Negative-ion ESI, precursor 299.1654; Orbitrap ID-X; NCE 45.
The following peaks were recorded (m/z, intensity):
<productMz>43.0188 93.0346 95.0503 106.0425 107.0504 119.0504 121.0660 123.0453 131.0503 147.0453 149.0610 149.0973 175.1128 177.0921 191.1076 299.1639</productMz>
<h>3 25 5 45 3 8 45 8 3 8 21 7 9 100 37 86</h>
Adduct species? [M-H]-
What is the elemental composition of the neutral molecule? C19H24O3
Determine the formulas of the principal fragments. 177.0921 C11H13O2-, 121.0660 C8H9O-, 106.0425 C7H6O-
What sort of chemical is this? Linear diarylheptanoids
Structural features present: phenol, alcohol, benzene ring
Structure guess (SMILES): c1(O)ccc(CCCCC(O)CCc2ccc(O)cc2)cc1
Proposed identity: (+)-Centrolobol
